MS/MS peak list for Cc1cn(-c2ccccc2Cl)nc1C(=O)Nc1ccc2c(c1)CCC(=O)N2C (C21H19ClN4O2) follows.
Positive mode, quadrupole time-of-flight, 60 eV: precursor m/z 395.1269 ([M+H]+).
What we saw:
strong (over 30%)	155.0612 [C10H7N2+] 161.0717 [C9H9N2O+] 203.0823 [C11H11N2O2+] 219.0325 [C11H8ClN2O+]
medium (5 to 30%)	111.0005 [C6H4Cl+] 138.0113 160.0637 185.0715 [C11H9N2O+]
Ion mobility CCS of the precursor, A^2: 207.2
